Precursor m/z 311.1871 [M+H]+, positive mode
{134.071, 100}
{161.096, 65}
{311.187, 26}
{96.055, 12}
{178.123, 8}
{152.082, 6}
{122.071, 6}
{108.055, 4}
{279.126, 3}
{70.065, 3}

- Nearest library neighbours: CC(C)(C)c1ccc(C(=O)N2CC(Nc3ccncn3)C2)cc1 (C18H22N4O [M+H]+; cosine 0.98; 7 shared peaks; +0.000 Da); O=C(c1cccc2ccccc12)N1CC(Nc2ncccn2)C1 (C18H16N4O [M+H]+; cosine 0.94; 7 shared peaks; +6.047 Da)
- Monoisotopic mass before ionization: 310.1794
- Proposed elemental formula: C18H22N4O
- Which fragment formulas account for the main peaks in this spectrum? 178.123 C11H16NO+, 161.096 C11H13O+, 134.071 C7H8N3+, 122.071 C6H8N3+, 108.055 C5H6N3+, 96.055 C4H6N3+, 70.065 C4H8N+
- Give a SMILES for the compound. O=C(CCc1ccccc1)N1CCC(Nc2ccncn2)CC1
- MS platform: Orbitrap ID-X
- Which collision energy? NCE 30
